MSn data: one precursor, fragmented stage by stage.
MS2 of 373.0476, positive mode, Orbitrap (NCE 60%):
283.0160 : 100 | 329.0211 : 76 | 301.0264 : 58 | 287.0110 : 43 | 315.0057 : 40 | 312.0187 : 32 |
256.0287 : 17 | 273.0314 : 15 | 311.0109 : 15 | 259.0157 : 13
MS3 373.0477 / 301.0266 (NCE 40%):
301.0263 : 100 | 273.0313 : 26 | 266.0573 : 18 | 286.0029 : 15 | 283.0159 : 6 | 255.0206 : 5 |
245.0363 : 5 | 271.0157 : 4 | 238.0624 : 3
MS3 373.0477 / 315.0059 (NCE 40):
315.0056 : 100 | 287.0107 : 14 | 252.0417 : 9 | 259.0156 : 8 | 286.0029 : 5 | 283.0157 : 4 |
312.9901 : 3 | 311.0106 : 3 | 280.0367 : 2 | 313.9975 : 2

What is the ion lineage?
C19H14ClO6+, minus C3H4O2 gives C16H10ClO4+
C19H14ClO6+, minus C3H6O gives C16H8ClO5+
Q: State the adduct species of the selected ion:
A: [M+H]+
Q: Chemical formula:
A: C19H13ClO6
Q: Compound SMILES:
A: COc1c(Cl)ccc2oc3cc4c(c(OC)c3c(=O)c12)C1C=COC1O4
Q: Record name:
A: Austocystin A
